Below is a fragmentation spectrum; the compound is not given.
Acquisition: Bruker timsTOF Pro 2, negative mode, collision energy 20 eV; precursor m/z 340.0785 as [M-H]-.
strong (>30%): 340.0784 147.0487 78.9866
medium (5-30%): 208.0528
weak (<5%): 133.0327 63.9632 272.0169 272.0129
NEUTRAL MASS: 341.0852
FORMULA: C16H20ClNO3S
GROUPS: amide; benzene ring; aryl chloride
SMILES: O=C(CS(=O)(=O)C1CCCC1)NC1CCc2cc(Cl)ccc21
NAME: N-(5-chloro-2,3-dihydro-1H-inden-1-yl)-2-(cyclopentanesulfonyl)acetamide
